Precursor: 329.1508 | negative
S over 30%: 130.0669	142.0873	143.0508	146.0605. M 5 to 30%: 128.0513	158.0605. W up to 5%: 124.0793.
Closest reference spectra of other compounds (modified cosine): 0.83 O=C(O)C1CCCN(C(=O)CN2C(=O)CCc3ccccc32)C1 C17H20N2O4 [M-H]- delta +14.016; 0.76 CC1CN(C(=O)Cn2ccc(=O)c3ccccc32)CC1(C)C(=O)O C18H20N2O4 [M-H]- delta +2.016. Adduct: [M-H]-. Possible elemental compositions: C18H22N2O4 (+0.4 ppm), C12H23N6O3P (+3.5 ppm), C9H21F3N8S (+5.7 ppm), C10H27ClN6O2S (-7.3 ppm); 49 CHNOPSFCl formulas within 10 ppm. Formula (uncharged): C18H22N2O4. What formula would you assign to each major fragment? 146.0605 C9H8NO-, 142.0873 C7H12NO2-, 130.0669 C9H8N-. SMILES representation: O=C(CN1C(=O)CCc2ccccc21)NC1CCC(C(=O)O)CC1. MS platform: Bruker timsTOF Pro 2. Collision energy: 60 eV. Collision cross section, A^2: 188.3.
